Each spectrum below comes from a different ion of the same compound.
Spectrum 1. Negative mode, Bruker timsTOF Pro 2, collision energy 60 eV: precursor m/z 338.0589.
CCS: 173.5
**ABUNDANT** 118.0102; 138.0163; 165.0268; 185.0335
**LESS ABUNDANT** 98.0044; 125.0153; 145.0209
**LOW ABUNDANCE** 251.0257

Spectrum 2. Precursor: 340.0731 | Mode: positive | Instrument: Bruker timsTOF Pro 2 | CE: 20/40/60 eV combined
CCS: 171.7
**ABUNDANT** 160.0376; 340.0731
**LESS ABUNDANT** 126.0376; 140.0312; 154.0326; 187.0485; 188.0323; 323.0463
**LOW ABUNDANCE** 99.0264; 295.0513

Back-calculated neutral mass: 339.0662 from 338.0589 as [M-H]-, 339.0658 from 340.0731 as [M+H]+.
What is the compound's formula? C15H12F3N3OS
Formula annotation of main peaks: from the [M-H]- precursor, 138.0163 C7H2F2N-, 118.0102 C7HFN-
Report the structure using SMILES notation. Cc1sc2nc(Cc3ccc(C(F)(F)F)cn3)[nH]c(=O)c2c1C
